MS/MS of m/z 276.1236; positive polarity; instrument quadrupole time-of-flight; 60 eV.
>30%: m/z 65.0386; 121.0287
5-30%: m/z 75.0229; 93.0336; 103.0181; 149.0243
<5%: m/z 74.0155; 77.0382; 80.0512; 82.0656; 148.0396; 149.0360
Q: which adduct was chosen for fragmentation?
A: [M+H]+
Q: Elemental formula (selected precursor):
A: C15H18NO4+
Q: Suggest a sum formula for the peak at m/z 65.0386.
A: C5H5+
Q: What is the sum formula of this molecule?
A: C15H17NO4
Q: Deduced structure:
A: O=C(O)c1cccc(C(=O)N2CCOC3CCCC32)c1
